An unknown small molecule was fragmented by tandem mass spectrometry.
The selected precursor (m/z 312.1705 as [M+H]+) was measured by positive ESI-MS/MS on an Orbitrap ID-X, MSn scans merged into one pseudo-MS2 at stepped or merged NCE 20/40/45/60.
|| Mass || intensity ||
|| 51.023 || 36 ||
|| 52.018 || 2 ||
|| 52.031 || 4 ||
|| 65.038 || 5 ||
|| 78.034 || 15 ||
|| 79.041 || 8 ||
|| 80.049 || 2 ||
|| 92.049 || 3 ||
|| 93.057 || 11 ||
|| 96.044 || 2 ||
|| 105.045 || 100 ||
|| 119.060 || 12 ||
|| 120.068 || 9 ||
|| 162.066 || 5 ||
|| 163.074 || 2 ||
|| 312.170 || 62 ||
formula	C18H21N3O2
smiles	CC(C)(C)c1ccccc1OCC(=O)NN=Cc1ccncc1
name	2-(2-tert-butylphenoxy)-N'-(4-pyridinylmethylene)acetohydrazide
